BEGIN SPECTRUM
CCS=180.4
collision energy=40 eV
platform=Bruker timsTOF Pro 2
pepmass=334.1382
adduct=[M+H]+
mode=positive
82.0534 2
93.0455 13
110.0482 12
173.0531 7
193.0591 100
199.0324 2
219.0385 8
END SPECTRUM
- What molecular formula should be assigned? C14H18F3N3O3
- Formula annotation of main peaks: 219.0385 C8H6F3N2O2+; 193.0591 C7H8F3N2O+
- Best-matching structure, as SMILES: CC1(NC(=O)Nc2ccnc(OCC(F)(F)F)c2)CCOCC1
- Annotated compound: 3-(4-methyloxan-4-yl)-1-[2-(2,2,2-trifluoroethoxy)pyridin-4-yl]urea
